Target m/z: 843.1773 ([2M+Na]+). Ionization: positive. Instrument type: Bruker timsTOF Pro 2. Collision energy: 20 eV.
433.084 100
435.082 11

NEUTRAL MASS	410.0936
FORMULA	C21H18N2O5S
